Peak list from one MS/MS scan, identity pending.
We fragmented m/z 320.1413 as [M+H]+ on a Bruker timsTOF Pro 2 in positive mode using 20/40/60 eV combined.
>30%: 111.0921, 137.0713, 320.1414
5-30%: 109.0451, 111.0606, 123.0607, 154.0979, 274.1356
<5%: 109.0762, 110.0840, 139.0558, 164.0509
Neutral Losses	CH2O2 (formic acid (or H2O + CO)) to 274.1356
Formula	C16H18FN3O3
Smiles	Cc1cc(C(NC(=O)c2c(C)nn(C)c2C)C(=O)O)ccc1F
Name	2-(4-fluoro-3-methylphenyl)-2-[(1,3,5-trimethyl-1H-pyrazol-4-yl)formamido]acetic acid
